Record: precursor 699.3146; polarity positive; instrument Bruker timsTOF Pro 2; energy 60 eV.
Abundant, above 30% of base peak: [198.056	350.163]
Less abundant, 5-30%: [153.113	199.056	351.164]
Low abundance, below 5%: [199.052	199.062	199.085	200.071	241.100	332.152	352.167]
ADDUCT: [2M+H]+
FORMULA: C19H19N5O2
SMILES: CCc1nnc2n1CCN(C(=O)c1cccnc1Oc1ccccc1)C2
NAME: 3-{3-ethyl-5H,6H,7H,8H-[1,2,4]triazolo[4,3-a]pyrazine-7-carbonyl}-2-phenoxypyridine
